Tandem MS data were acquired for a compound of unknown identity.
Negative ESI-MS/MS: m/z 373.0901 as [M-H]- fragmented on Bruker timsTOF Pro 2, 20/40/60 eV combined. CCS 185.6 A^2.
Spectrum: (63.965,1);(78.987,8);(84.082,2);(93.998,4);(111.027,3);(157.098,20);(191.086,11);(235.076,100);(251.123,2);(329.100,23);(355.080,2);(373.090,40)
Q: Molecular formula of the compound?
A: C15H22N2O5S2
Q: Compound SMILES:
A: CC(C(=O)N(CC(=O)O)C1CCN(S(C)(=O)=O)CC1)c1cccs1
